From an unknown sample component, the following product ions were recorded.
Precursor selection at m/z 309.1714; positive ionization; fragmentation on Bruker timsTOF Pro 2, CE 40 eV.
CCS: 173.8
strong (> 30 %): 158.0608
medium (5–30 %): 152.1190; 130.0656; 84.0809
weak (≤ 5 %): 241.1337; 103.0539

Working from [M+H]+: M = 309.1714 - 1.0073 = 308.1641 Da.
10 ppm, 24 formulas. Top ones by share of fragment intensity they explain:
C18H20N4O +1.3 ppm, 100%
C15H21FN4O2 -2.4 ppm, 98%
C8H18F2N10O +2.6 ppm, 99%
C8H21FN10S -4.6 ppm, 99%
Top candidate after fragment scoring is C18H20N4O at +1.3 ppm with RDBE 11.
Working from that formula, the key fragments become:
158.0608 C10H8NO+, loss of C8H13N3
152.1190 C8H14N3+, loss of C10H7NO
130.0656 C9H8N+, loss of C9H13N3O; indolylmethyl (quinolinium)
84.0809 C5H10N+, loss of C13H11N3O
Fragments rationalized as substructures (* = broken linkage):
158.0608 *C(=O)c1c(C)[nH]c2ccccc12
152.1190 *N1CCCC1Cn1cccn1
130.0656 *c1c(C)[nH]c2ccccc12
84.0809 *CC1CCCN1*
It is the C18H20N4O compound drawn as Cc1[nH]c2ccccc2c1C(=O)N1CCCC1Cn1cccn1.
